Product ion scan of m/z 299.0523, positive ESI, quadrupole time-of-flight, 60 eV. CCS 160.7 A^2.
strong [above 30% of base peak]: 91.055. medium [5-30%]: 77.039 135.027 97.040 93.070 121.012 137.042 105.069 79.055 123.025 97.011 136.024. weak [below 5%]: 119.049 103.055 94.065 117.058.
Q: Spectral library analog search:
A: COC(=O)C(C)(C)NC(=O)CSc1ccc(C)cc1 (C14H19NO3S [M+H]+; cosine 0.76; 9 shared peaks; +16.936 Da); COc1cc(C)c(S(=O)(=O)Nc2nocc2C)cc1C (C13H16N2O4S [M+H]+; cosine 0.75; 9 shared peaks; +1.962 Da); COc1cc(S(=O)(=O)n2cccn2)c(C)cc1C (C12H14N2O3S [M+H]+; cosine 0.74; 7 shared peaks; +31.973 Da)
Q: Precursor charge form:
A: [M+H]+
Q: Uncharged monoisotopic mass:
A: 298.0446
Q: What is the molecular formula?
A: C12H14N2O3S2
Q: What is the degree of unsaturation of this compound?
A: 7
Q: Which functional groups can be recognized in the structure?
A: sulfone; thioether; benzene ring
Q: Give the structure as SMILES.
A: Cc1cccc(SCc2nc(CS(C)(=O)=O)no2)c1
